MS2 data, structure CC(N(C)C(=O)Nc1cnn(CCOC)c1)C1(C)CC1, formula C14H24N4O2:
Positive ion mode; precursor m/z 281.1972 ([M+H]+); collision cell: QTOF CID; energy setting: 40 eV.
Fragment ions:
m/z 81.0447 (I=14.3) m/z 83.0613 (I=2.4) m/z 83.0853 (I=5.3) m/z 84.0806 (I=2.6) m/z 85.0887 (I=4.9) m/z 93.0451 (I=6.0) m/z 108.0558 (I=7.6) m/z 109.0399 (I=18.6) m/z 110.0351 (I=7.6) m/z 110.0720 (I=2.9) m/z 114.1277 (I=11.4) m/z 118.0401 (I=2.8) m/z 136.0511 (I=100.0) m/z 168.0770 (I=68.7) m/z 199.1187 (I=2.3)
CCS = 173.4
